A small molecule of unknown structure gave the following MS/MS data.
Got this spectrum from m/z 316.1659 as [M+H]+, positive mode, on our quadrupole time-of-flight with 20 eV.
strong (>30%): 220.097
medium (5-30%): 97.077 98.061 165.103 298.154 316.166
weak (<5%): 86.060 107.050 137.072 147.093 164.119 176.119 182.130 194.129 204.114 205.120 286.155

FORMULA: C17H21N3O3
SMILES: Cc1c(C2OCCC2NC(=O)COc2ccccc2)cnn1C
